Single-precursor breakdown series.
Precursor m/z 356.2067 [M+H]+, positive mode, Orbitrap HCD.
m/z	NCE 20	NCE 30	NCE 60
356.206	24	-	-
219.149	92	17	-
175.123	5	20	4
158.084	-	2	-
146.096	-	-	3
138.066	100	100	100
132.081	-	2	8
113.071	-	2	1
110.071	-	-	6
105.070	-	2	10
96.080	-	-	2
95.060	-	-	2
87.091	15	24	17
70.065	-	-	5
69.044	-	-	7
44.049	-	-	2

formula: C19H25N5O2
smiles: Cc1ccc(CC(=O)N2CCN(C(=O)Nc3cc(C)nn3C)CC2)cc1
